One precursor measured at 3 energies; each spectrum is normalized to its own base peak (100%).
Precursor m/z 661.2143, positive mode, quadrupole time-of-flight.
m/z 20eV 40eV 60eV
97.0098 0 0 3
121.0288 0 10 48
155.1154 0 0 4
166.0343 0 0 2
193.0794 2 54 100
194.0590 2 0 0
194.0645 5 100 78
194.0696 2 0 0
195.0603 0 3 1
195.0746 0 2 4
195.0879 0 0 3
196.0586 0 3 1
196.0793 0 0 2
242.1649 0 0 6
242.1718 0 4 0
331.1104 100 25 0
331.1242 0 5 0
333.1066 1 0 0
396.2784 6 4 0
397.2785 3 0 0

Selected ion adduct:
[2M+H]+
Major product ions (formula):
194.0645 C10H12NOS+; 193.0794 C10H13N2S+; 121.0288 C7H5O2+
What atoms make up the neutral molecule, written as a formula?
C17H18N2O3S
Q: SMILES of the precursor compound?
CN1C(=O)CCC(NC(=O)c2cccc(O)c2)C1c1cccs1
Compound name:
3-hydroxy-N-[1-methyl-6-oxo-2-(thiophen-2-yl)piperidin-3-yl]benzamide
